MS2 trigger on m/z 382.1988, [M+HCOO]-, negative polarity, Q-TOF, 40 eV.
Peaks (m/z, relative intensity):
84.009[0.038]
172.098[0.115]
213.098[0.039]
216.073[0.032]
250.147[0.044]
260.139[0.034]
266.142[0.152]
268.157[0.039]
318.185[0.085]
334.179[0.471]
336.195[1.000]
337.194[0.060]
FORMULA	C17H27N3O4
SMILES	COCC1(C(=O)NC2CC(Cn3cccn3)CC2O)CCOCC1
